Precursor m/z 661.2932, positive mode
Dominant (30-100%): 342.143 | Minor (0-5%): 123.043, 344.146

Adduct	[2M+Na]+
Formula	C16H21N3O4
Fragments	342.143 C16H21N3NaO4+
Smiles	OCc1ccc(OCc2cn(CC3(O)CCCOC3)nn2)cc1
Name	3-[(4-{[4-(hydroxymethyl)phenoxy]methyl}-1H-1,2,3-triazol-1-yl)methyl]oxan-3-ol
Instrument	Bruker timsTOF Pro 2
Collision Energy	stepped 20/40/60 eV
Ccs	232.6
